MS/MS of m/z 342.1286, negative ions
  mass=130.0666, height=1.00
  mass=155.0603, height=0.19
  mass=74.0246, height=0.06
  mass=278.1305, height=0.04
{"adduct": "[M-H]-", "formula": "C18H21N3O2S", "rdbe": "10", "smiles": "Cc1ccc2cc(C(=O)N3CSCC3C(=O)NCC3CC3)[nH]c2c1", "instrument": "Bruker timsTOF Pro 2", "collision_energy": "60 eV", "ccs": "193.3"}
